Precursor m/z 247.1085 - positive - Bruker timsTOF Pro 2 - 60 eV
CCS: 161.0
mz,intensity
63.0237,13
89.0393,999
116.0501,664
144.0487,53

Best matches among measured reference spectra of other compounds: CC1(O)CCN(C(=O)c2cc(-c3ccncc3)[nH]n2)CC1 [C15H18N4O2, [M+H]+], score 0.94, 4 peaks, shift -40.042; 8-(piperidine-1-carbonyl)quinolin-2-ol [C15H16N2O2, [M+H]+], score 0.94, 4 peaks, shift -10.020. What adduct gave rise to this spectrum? [M+H]+. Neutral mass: 246.1004. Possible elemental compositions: C13H14N2O3 (+3.2 ppm), C9H18F3O2P (+6.4 ppm), C8H14F4N2O2 (+8.5 ppm); 15 CHNOPSFCl formulas within 10 ppm. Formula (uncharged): C13H14N2O3. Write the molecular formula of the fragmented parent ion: C13H15N2O3+. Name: 3-{1-[4-(cyanomethyl)phenyl]-N-methylformamido}propanoic acid. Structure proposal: CN(CCC(=O)O)C(=O)c1ccc(CC#N)cc1.
